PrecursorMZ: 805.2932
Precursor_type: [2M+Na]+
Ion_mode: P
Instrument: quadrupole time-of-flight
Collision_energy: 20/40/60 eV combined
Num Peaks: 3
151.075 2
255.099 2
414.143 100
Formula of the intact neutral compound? C22H21N3O4. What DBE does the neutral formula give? 14. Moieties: amide, methoxy, benzene ring, pyrazole. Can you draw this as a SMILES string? COc1cccc(Cn2nccc2NC(=O)C2=Cc3ccccc3OC2)c1OC.
